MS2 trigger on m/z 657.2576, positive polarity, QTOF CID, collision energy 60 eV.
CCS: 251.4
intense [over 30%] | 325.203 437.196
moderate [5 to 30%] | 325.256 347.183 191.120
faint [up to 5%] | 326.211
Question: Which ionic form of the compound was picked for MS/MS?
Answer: [2M+Na]+
Question: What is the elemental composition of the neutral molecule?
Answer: C17H17F2N3O
Question: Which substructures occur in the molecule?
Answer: amide, benzene ring, pyrazole, aryl fluoride
Question: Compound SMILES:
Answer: CC1CCn2ncc(C(=O)N3CCc4c(F)cc(F)cc43)c2C1
